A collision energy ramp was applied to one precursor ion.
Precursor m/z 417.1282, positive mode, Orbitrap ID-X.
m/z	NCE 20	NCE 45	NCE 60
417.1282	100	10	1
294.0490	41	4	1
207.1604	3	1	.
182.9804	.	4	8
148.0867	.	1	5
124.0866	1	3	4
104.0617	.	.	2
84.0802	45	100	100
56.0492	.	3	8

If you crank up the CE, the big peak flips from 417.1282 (C20H26BrN4O+) to 84.0802 (C5H10N+).
- Which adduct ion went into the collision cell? [M+H]+
- What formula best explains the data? C20H25BrN4O
- Translate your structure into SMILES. Cc1cnc(N(C)C2CCCN(C(=O)CCc3ccccc3Br)C2)nc1
- What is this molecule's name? 3-(2-bromophenyl)-1-{3-[methyl(5-methylpyrimidin-2-yl)amino]piperidin-1-yl}propan-1-one
